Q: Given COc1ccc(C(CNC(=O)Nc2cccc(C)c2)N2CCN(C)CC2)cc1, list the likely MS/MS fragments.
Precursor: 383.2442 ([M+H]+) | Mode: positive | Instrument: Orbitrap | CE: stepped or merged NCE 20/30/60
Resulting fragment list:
150.0913 100,
283.1443 56,
118.0649 29,
121.0646 22,
383.2434 6,
135.0677 5,
91.0539 3,
123.0802 3,
119.0727 2,
101.1071 2
